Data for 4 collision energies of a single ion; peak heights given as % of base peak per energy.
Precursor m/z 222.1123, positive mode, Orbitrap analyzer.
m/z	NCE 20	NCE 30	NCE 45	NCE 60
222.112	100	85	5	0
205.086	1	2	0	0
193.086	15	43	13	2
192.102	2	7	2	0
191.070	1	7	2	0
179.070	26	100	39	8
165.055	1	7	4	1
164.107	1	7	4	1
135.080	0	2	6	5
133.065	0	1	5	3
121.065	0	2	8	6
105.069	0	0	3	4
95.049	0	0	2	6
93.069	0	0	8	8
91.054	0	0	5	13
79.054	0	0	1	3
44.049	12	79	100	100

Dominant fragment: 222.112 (C12H16NO3+) at low energy, 44.049 (C2H6N+) at high energy.
- How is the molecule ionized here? [M+H]+
- What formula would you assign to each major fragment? 193.086 C11H13O3+, 179.070 C10H11O3+, 91.054 C7H7+, 44.049 C2H6N+
- Assigned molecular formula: C12H15NO3
- What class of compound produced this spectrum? Organoheterocyclic compounds > Tetrahydroisoquinolines
- Chemical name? Hydrocotarnine
- Proposed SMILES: COc1c2c(cc3c1OCO3)CCN(C)C2
